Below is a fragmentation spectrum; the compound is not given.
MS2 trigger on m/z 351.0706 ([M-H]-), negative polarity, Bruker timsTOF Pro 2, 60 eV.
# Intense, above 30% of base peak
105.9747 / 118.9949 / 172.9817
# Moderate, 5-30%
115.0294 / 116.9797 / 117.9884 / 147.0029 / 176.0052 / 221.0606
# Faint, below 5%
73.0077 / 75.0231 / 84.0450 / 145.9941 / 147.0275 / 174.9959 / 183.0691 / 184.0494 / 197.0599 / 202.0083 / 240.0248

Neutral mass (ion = [M-H]-): 351.0706 + 1.0073 = 352.0779 Da.
Accurate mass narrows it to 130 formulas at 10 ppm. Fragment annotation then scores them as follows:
C13H13F5N4S -0.7 ppm, 99%
C13H16N6O2S2 +0.7 ppm, 100%
C9H12F3N8O2P +1.7 ppm, 100%
C15H17ClN4O2S +5.1 ppm, 99%
Tie-break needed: C15H17ClN4O2S = C13H16N6O2S2 on fragment coverage. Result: C15H17ClN4O2S (+5.1 ppm, RDBE 9).
Taking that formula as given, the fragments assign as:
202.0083 C9H4N3OS-, loss of C6H12ClNO
172.9817 C8HN2OS-, loss of C7H15ClN2O
147.0029 C7H3N2S-, loss of C8H13ClN2O2
145.9941 C7H2N2S-, loss of C8H14ClN2O2
115.0294 C7H3N2-, loss of C8H13ClN2O2S
Rough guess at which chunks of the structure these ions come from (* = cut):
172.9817 *C(=O)c1c[nH]nc1-c1ccc(*)s1
147.0029 *c1ccc(-c2n[nH]cc2*)s1
145.9941 *c1ccc(-c2n[nH]cc2*)s1
Compound: C1CN(C(=O)c2c[nH]nc2-c2ccc(Cl)s2)CCC1NC(C)=O; Formula: C15H17ClN4O2S
